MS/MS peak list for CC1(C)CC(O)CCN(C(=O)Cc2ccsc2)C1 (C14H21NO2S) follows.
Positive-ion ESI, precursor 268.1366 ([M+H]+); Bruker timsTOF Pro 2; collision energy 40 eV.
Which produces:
>30%: 97.012 [C5H5S+],126.129 [C8H16N+]. 5-30%: 144.139 [C8H18NO+],109.102 [C8H13+]. <5%: 98.097 [C6H12N+].
